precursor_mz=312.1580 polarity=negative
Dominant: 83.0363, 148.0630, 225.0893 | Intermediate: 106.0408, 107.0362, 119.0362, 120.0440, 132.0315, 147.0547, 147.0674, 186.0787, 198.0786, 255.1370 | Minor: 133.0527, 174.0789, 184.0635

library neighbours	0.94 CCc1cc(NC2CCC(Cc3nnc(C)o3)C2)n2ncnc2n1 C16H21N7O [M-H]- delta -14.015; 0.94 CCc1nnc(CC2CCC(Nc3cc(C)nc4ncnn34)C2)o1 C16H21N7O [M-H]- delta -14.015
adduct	[M-H]-
formula	C15H19N7O
rdbe	10
smiles	Cc1cc(NC2CCC(Cc3nnc(C)o3)C2)n2ncnc2n1
instrument	Bruker timsTOF Pro 2
collision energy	60 eV
ccs	174.2
